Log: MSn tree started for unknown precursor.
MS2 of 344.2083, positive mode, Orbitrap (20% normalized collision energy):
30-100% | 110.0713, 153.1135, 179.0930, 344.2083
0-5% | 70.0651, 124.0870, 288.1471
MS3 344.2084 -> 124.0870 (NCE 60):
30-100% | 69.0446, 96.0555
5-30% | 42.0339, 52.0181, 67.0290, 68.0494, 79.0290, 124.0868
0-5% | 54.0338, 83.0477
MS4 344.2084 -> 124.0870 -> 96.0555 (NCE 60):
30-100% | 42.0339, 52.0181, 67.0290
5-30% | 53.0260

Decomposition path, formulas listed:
C18H26N5O2+ -(C12H16N2O2)-> C6H10N3+ -(C2H4)-> C4H6N3+
{"adduct": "[M+H]+", "formula": "C18H25N5O2", "smiles": "c1cc(OC(C)CC)ccc1NC(=O)N1CCCn2nc(N)cc2C1"}
